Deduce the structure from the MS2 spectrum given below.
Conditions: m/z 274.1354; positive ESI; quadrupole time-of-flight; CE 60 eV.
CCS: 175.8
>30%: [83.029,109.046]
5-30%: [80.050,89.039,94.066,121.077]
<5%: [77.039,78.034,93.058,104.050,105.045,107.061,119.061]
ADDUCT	[M+H]+
FRAGMENTS	109.046 C7H6F+, 94.066 C6H8N+, 89.039 C7H5+, 80.050 C5H6N+
FORMULA	C15H16FN3O
RDBE	9
SMILES	Cn1cc(C2CC2C(=O)NCc2ccccc2F)cn1
